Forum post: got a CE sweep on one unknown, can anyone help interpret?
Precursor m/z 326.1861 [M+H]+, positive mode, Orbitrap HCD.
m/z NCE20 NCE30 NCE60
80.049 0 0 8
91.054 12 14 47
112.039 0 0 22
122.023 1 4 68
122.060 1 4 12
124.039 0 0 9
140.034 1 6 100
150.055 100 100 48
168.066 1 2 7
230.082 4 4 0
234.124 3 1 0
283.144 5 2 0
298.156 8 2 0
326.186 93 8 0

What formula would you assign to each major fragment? 150.055 C8H8NO2+, 122.060 C7H8NO+, 122.023 C6H4NO2+, 91.054 C7H7+. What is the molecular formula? C19H23N3O2. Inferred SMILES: c1ccccc1CN1CCN(C(=O)c2cccnc2OCC)CC1.
